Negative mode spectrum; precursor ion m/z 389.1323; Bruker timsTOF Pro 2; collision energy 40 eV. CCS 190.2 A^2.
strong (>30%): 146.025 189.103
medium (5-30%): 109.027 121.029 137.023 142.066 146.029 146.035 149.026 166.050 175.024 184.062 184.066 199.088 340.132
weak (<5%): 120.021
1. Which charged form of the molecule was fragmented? [M-H]-
2. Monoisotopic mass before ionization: 390.1391
3. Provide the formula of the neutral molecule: C20H20F2N2O4
4. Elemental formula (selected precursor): C20H19F2N2O4-
5. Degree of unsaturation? 11
6. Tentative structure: CN(C(=O)NCc1cc2c(cc1OC(F)F)OCO2)C1CCc2ccccc21
